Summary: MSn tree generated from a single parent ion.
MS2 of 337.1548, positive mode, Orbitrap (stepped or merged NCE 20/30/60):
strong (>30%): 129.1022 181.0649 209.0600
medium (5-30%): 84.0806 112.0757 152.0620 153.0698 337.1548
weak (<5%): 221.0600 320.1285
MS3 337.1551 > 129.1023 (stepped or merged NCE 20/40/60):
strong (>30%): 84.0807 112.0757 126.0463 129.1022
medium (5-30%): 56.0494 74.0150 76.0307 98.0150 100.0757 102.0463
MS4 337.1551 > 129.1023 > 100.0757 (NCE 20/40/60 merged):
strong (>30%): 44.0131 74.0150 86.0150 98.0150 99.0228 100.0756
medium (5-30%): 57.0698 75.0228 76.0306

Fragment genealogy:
C20H21N2O3+ -(C14H8O2)-> C6H13N2O+ -(CH3N)-> C5H10NO+
- Which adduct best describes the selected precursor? [M+H]+
- What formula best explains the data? C20H20N2O3
- Which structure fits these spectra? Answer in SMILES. NC(=O)C1CCCN(C(=O)Cc2cc3c(ccc4ccccc43)o2)C1
